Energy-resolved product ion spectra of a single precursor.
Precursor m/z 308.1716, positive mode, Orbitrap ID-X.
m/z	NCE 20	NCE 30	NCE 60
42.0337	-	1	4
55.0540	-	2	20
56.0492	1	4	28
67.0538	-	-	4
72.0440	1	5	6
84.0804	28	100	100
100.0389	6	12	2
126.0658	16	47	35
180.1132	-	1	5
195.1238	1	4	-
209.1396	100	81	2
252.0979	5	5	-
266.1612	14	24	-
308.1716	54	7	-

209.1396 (C10H17N4O+) rules the low-energy spectrum, and 84.0804 (C5H10N+) rules the high-energy one.
adduct	[M+H]+
fragments	266.1612 C12H20N5O2+; 209.1396 C10H17N4O+; 126.0658 C5H8N3O+; 100.0389 C4H6NO2+; 84.0804 C5H10N+; 56.0492 C3H6N+; 55.0540 C4H7+
formula	C14H21N5O3
name	N-(2-{4-[(3-METHOXYPYRAZIN-2-YL)AMINO]PIPERIDIN-1-YL}-2-OXOETHYL)ACETAMIDE
smiles	COc1nccnc1NC1CCN(C(=O)CNC(C)=O)CC1
